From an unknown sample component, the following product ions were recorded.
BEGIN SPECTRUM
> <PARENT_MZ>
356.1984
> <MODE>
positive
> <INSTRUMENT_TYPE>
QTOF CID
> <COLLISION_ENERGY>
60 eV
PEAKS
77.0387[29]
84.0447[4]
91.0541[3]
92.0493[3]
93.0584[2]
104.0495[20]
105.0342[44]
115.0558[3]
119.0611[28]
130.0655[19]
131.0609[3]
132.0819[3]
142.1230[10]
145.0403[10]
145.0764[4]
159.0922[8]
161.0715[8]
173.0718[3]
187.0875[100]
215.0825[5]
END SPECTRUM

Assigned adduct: [M+H-H2O]+. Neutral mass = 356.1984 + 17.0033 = 373.2017 Da.
Tolerance 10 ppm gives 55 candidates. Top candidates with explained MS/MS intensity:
C13H27N9O2S +2.3 ppm, 99%
C20H27N3O4 +4.1 ppm, 99%
C15H25F2N7O2 -5.6 ppm, 98%
C14H28N7O3P +6.9 ppm, 98%
C16H29FN5O2P -7.0 ppm, 98%
Tied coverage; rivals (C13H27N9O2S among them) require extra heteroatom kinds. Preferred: C20H27N3O4, +4.1 ppm, RDBE 9.
Peak-by-peak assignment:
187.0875 C11H11N2O+, loss of C9H15NO2
161.0715 C9H9N2O+, loss of C11H17NO2
145.0403 C8H5N2O+, loss of C12H21NO2
142.1230 C8H16NO+, loss of C12H10N2O2
130.0655 C9H8N+, loss of C11H18N2O3
119.0611 C7H7N2+, loss of C13H19NO3
105.0342 C7H5O+, loss of C13H21N3O2; benzoyl
104.0495 C7H6N+, loss of C13H20N2O3
77.0387 C6H5+, loss of C14H21N3O3; phenyl
Structural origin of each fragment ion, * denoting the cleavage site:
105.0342 *C(=O)c1ccccc1
77.0387 *c1ccccc1
Candidate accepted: CN(C)C(=O)C1CCC(CNC(=O)C2CCCN2C(=O)c2ccccc2)O1, C20H27N3O4.
